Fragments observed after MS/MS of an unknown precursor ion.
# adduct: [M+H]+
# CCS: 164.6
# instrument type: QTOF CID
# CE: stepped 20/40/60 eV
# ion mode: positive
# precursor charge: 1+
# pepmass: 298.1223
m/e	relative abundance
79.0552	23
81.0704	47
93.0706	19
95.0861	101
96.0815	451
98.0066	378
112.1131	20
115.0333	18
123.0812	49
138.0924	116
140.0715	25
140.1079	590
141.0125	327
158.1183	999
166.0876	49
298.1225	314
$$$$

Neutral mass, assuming [M+H]+: 298.1223 - 1.0073 = 297.1150 Da.
A 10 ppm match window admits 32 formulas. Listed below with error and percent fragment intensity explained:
C13H19N3O3S +1.0 ppm, 100%
C10H20FN3O4S -2.8 ppm, 88%
C11H24NO4PS -4.5 ppm, 88%
C13H19N3O3S explains the most fragment signal, so it is taken as the formula (+1.0 ppm, 6 rings plus double bonds).
Consistent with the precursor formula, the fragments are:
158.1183 C8H16NO2+, loss of C5H4N2OS
141.0125 C5H5N2OS+, loss of C8H15NO2
140.1079 C8H14NO+, loss of C5H6N2O2S
138.0924 C8H12NO+, loss of C5H8N2O2S
98.0066 C4H4NS+, loss of C9H16N2O3
96.0815 C6H10N+, loss of C7H10N2O3S
95.0861 C7H11+, loss of C6H9N3O3S
Fragmentation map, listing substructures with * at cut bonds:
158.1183 *N1CCCC(CCC(=O)O)C1
141.0125 *C(=O)NCc1cscn1
98.0066 *Cc1cscn1
96.0815 *CC1CCCN(*)C1
Identified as O=C(O)CCC1CCCN(C(=O)NCc2cscn2)C1 (molecular formula C13H19N3O3S).
